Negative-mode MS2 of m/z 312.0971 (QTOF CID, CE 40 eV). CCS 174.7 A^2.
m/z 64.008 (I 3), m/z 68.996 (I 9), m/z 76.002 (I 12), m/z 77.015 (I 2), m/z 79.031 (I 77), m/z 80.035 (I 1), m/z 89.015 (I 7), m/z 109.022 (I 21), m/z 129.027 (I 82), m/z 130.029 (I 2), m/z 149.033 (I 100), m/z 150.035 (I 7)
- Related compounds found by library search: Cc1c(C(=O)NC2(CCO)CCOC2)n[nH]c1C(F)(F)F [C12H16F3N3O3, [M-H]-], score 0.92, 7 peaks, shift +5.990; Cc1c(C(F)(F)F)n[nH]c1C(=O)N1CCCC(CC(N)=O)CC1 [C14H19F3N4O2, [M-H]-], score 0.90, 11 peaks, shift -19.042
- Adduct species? [M-H]-
- MolecularFormula: C14H14F3N3O2
- What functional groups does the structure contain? amide; alcohol; benzene ring; pyrazole; trifluoromethyl
- Annotated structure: c1(C(F)(F)F)n[nH]c(C(=O)NCc2ccc(CO)cc2)c1C
